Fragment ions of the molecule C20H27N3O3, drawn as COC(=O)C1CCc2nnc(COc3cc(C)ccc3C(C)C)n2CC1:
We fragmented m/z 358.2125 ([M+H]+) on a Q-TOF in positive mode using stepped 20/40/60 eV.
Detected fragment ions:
mz: 82.053 97.064 122.072 123.080 136.088 148.088 150.103 208.109 209.117 316.166 358.213
rel. int.: 3.0 2.0 25.1 25.7 3.6 6.1 21.1 11.8 18.9 2.2 100.0
Collision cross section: 193.7
